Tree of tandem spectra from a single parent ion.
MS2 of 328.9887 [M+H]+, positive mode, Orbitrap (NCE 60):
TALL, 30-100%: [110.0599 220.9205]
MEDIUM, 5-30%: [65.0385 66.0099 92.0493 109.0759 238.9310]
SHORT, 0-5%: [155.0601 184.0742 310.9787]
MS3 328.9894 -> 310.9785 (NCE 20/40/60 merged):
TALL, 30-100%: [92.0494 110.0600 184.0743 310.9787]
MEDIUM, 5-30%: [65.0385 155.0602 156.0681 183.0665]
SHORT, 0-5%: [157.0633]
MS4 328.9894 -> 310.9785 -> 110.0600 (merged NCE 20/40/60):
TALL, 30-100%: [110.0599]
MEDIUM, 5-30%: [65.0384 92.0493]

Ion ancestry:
C10H10IN4O+ -(H2O)-> C10H8IN4+
{"formula": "C10H9IN4O", "smiles": "O=C(NCc1ccccn1)c1[nH]ncc1I"}
